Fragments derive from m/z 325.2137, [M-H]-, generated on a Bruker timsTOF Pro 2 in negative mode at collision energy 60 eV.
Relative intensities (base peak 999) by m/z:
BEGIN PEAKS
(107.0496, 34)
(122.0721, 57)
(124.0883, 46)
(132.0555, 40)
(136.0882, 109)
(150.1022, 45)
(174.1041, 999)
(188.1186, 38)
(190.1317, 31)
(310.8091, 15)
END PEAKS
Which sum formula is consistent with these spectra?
C18H26N6
Which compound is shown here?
3-[(3R,4R)-3-cyclopropyl-4-[3-(propan-2-yl)-1H-1,2,4-triazol-5-yl]pyrrolidin-1-yl]-2,5-dimethylpyrazine
SMILES:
Cc1cnc(C)c(N2CC(c3nc(C(C)C)n[nH]3)C(C3CC3)C2)n1
